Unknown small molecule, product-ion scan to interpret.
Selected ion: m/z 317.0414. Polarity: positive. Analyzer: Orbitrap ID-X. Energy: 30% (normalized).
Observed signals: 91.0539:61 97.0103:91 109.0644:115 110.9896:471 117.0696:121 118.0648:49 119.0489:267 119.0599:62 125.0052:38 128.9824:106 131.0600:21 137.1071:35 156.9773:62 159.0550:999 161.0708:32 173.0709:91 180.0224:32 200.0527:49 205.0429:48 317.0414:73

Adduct [M+H]+ -> M = 317.0414 - 1.0073 = 316.0341 Da
Filtering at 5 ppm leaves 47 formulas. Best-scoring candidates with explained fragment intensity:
C15H12N2O2S2 +0.3 ppm, 99%
C7H14ClFN6OS2 -0.6 ppm, 97%
C12H13FN2O3S2 -3.3 ppm, 99%
C12H10F2N2O4S +3.8 ppm, 93%
Fragment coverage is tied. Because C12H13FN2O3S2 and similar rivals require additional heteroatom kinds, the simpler C15H12N2O2S2 is chosen (+0.3 ppm; RDBE 11).
Sub-formulas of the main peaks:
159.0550 C9H7N2O+, loss of C6H6OS2
156.9773 C6H5OS2+, loss of C9H8N2O
128.9824 C5H5S2+, loss of C10H8N2O2
119.0599 C7H7N2+, loss of C8H6O2S2
110.9896 C5H3OS+, loss of C10H10N2OS
97.0103 C5H5S+, loss of C10H8N2O2S
91.0539 C7H7+, loss of C8H6N2O2S2
Fragment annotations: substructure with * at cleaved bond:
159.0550 *c1nnc(-c2cccc(C)c2)o1
156.9773 *SCC(=O)c1cccs1
110.9896 *C(=O)c1cccs1
91.0539 *c1cccc(C)c1
Assigned: 2-{[5-(3-methylphenyl)-1,3,4-oxadiazol-2-yl]sulfanyl}-1-(2-thienyl)ethanone / C15H12N2O2S2 / c1(-c2nnc(SCC(=O)c3cccs3)o2)cccc(C)c1
Be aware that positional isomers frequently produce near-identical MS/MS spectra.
